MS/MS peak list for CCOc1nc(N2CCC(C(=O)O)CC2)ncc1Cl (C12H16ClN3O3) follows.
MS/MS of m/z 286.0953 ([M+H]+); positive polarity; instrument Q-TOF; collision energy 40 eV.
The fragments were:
• m/z 258.0647: 7
• m/z 240.0543: 13
• m/z 222.0438: 3
• m/z 212.0595: 100
• m/z 210.0434: 9
• m/z 205.0172: 3
• m/z 197.0351: 2
• m/z 196.0282: 3
• m/z 195.0327: 2
• m/z 184.0278: 70
• m/z 158.0121: 100
• m/z 146.0123: 4
• m/z 142.0060: 3
• m/z 128.9859: 12
• m/z 115.9902: 3
• m/z 84.0808: 4
